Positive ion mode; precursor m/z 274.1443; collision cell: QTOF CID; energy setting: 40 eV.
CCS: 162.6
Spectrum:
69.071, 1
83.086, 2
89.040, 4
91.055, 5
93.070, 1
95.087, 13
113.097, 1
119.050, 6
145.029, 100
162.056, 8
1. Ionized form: [M+H]+
2. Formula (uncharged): C16H19NO3
3. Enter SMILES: CC1(C)CC(NC(=O)c2coc3ccccc23)CCO1
